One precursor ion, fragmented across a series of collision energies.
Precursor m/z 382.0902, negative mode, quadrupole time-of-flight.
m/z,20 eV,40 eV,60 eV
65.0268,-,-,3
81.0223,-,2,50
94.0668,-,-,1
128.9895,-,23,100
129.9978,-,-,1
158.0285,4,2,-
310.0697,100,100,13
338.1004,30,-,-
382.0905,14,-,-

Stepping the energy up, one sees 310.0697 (C13H16N3O2S2-) lose its lead to 128.9895 (C4H3NO2S-).
Adduct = [M-H]-
Fragments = 338.1004 C15H20N3O2S2-; 310.0697 C13H16N3O2S2-; 128.9895 C4H3NO2S-; 81.0223 C4H3NO-
Formula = C16H21N3O4S2
Smiles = CCn1cc(S(=O)(=O)N2CCN(Cc3cccs3)CC2)cc1C(=O)O
